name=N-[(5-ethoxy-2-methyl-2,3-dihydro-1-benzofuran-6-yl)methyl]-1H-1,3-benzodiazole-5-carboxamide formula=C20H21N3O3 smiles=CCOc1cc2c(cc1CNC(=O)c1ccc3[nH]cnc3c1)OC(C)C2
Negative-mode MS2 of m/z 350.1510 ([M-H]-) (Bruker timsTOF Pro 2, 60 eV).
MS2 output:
mz,intensity,formula
115.0308,17,C7H3N2-
116.0387,100,C7H4N2-
142.0405,4,C8H4N3-
160.0518,6,C8H6N3O-
176.0722,3,C10H10NO2-
